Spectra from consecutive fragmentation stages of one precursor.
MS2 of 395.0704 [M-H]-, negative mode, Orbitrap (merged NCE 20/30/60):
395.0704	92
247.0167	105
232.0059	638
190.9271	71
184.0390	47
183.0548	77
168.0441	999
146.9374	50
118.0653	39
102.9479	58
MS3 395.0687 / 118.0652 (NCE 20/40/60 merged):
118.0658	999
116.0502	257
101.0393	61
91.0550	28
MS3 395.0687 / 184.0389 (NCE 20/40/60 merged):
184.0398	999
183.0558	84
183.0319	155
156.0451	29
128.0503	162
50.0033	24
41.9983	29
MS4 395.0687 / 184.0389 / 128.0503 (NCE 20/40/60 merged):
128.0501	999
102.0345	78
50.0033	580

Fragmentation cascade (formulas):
C20H15N2O5S-, minus C12H7NO5S gives C8H8N-
{"formula": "C20H16N2O5S", "smiles": "O=C1Nc2ccc(S(=O)(=O)NC(Cc3ccccc3)C(=O)O)c3cccc1c23"}
